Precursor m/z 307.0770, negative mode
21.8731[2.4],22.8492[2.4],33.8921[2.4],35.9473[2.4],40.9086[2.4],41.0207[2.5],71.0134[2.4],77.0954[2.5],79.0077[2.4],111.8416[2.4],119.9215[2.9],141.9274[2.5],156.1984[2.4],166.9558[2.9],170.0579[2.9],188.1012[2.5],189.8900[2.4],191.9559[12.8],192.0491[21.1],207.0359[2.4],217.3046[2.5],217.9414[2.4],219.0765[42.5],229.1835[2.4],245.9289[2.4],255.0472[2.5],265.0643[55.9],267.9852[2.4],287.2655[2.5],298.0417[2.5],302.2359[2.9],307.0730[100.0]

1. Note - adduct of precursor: [M-H]-
2. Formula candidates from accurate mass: C15H12N6S (-0.5 ppm), C11H15ClF2N4O2 (-2.9 ppm), C14H16N2O4S (+3.9 ppm); 66 CHNOPSFCl formulas within 10 ppm
3. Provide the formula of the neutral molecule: C14H16N2O4S
4. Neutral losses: C2H2O (ketene) to 265.0643
5. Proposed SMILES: CC(=O)N1CSCC1C(=O)NCc1ccc(C(=O)O)cc1
6. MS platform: Bruker timsTOF Pro 2
7. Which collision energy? 20 eV
8. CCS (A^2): 180.7
